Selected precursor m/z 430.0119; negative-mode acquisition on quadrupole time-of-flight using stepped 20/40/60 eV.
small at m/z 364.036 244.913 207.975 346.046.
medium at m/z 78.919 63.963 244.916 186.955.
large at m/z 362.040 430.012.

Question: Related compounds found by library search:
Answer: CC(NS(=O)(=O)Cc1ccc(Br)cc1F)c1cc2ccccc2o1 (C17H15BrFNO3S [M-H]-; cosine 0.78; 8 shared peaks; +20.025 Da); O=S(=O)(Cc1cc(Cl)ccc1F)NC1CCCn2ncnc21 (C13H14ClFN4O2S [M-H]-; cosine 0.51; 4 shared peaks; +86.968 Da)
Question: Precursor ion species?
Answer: [M-H]-
Question: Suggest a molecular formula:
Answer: C17H19BrFNO4S
Question: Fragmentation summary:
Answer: 186.955 C7H5BrF-, 78.919 Br-, 63.963 O2S-
Question: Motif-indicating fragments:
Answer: 78.919 = bromide
Question: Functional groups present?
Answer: methoxy, sulfonamide, benzene ring, aryl fluoride, aryl bromide
Question: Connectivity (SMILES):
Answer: C(C)(NS(=O)(=O)Cc1ccc(Br)cc1F)c1cc(OC)ccc1OC
